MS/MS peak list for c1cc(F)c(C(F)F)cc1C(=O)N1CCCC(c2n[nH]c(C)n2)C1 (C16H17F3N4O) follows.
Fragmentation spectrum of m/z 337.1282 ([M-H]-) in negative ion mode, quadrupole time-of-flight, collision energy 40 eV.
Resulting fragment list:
moderate (5-30%): 95.0490 [C6H7O-]; 121.0648; 162.0360 [C9H5FNO-]; 163.0992 [C8H11N4-]; 188.0334 [C8H5F3NO-]; 191.0948 [C9H11N4O-]; 214.0671 [C13H9FNO-]; 267.0955; 317.1229 [C16H15F2N4O-]. major (>30%): 136.0884 [C7H10N3-]; 145.0274 [C7H4F3-]; 148.0884 [C8H10N3-]; 180.0276 [C9H4F2NO-]; 277.1101 [C16H13N4O-]; 297.1161 [C16H14FN4O-]; 337.1294 [C16H16F3N4O-].
CCS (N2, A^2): 173.0
